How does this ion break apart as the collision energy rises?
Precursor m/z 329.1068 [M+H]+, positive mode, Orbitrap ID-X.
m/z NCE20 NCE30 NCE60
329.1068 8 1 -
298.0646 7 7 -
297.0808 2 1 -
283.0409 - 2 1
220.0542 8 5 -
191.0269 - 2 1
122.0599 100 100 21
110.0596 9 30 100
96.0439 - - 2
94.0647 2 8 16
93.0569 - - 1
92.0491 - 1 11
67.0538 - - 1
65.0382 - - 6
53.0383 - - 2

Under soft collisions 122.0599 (C7H8NO+) leads; under hard collisions 110.0596 (C6H8NO+) leads.
Molecular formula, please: C16H16N4O2S. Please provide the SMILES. COc1ncccc1CN(C)C(=O)c1cc(-c2cccs2)[nH]n1. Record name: N-[(2-METHOXYPYRIDIN-3-YL)METHYL]-N-METHYL-3-(THIOPHEN-2-YL)-1H-PYRAZOLE-5-CARBOXAMIDE.
